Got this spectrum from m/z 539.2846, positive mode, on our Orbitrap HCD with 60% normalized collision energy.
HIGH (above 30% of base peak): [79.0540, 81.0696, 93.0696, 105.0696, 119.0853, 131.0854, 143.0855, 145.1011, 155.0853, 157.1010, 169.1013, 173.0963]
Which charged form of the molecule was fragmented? [M+H]+. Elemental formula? C28H42O10. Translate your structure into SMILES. CC(=O)OC12CC(C)C(O)C1C=C(COC1OC(CO)C(O)C(O)C1O)CCC1C(C=C(C)C2=O)C1(C)C.
